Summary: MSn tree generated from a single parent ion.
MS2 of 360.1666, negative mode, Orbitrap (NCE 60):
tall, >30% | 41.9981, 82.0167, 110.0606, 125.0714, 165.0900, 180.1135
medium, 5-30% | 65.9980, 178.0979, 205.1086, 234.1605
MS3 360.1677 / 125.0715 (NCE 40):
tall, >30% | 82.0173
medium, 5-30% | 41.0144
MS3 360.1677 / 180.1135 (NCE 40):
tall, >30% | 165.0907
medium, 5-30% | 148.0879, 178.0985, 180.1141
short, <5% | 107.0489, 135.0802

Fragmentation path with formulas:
C17H22N5O4-, minus C11H13N3O3 gives C6H9N2O-
C17H22N5O4-, minus C8H8N2O3 gives C9H14N3O-
1. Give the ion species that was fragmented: [M-H]-
2. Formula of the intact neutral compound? C17H23N5O4
3. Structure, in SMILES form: CC(C)c1cc(NC(=O)C(=O)Nc2cc(C3CCCOC3)nn2C)no1
